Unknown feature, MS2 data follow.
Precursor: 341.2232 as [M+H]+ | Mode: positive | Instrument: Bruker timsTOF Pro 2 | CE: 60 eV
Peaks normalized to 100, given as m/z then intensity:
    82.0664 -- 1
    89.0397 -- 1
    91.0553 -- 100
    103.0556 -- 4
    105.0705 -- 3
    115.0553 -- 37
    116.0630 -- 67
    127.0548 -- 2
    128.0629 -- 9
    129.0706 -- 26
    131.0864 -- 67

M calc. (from [M+H]+): 341.2232 - 1.0073 = 340.2159 Da
Formula: C21H28N2O2, +2.5 ppm, RDBE 9 (one of 30 candidates at 10 ppm).
Assigned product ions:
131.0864 C10H11+, loss of C11H18N2O2
129.0706 C10H9+, loss of C11H20N2O2
116.0630 C9H8+, loss of C12H21N2O2
115.0553 C9H7+, loss of C12H22N2O2
91.0553 C7H7+, loss of C14H22N2O2
Top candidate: 1-[1-(3-methylphenyl)cyclopropanecarbonyl]-4-(pyrrolidine-1-carbonyl)piperidine, C21H28N2O2, SMILES Cc1cccc(C2(C(=O)N3CCC(C(=O)N4CCCC4)CC3)CC2)c1
